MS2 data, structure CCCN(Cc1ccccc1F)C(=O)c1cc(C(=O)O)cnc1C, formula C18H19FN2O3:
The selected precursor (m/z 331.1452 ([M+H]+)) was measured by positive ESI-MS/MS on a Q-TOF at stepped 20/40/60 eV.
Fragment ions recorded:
331.146;100 = C18H20FN2O3+ / 168.119;13 = C10H15FN+ / 166.103;10 = C10H13FN+ / 166.050;34 = C8H8NO3+ / 164.035;53 = C8H6NO3+ / 136.040;44 = C7H6NO2+ / 124.056;2 = C7H7FN+ / 120.045;5 = C7H6NO+ / 118.029;4 = C7H4NO+ / 109.045;30 = C7H6F+ / 108.045;17 = C6H6NO+ / 92.050;5 = C6H6N+ / 83.029;2 / 82.065;3 = C5H8N+ / 80.049;12 = C5H6N+
CCS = 176.9
